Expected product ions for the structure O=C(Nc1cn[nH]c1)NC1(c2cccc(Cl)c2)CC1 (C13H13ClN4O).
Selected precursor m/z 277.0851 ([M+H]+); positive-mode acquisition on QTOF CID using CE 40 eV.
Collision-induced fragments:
**dominant (over 30%)** 110.0354 [C4H4N3O+]
**intermediate (5 to 30%)** 82.0404 [C3H4N3+] / 115.0543 [C9H7+] / 116.0621 [C9H8+] / 168.0568 [C9H11ClN+]
**minor (up to 5%)** 151.0320 [C9H8Cl+]
